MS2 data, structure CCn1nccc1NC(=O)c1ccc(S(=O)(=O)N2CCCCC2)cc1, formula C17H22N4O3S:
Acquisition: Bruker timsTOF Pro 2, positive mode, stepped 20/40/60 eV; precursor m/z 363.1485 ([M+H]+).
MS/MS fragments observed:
Peak: 363.1507, Intensity: 100
Peak: 188.1078, Intensity: 31
Peak: 252.0698, Intensity: 11
Peak: 317.1080, Intensity: 7
Peak: 84.0821, Intensity: 6
Peak: 105.0344, Intensity: 6
Peak: 160.1128, Intensity: 4
Peak: 335.1183, Intensity: 4
CCS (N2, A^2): 198.7
